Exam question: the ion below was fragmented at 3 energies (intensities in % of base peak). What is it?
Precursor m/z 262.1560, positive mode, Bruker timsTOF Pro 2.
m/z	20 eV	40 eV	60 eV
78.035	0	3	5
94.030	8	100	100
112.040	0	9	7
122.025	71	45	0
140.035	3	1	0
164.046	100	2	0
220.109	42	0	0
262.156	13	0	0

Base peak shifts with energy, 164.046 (C7H6N3O2+) first, then 94.030 (C5H4NO+) at the top of the ramp.
ADDUCT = [M+H]+
FRAGMENTS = 220.109 C11H14N3O2+; 164.046 C7H6N3O2+; 94.030 C5H4NO+
FORMULA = C14H19N3O2
SMILES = c1(-c2ncccc2OC(C)C)nc(C(C)(C)C)no1
NAME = 2-(3-tert-butyl-1,2,4-oxadiazol-5-yl)-3-(propan-2-yloxy)pyridine
